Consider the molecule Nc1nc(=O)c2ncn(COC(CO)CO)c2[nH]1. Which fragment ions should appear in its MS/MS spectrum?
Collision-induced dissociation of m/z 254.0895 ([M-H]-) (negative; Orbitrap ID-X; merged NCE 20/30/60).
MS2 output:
92.025:19 108.020:7 119.036:14[C5H3N4-] 126.031:8 133.015:27[C5HN4O-] 150.042:72[C5H4N5O-] 162.042:21[C6H4N5O-] 254.088:100[C9H12N5O4-]
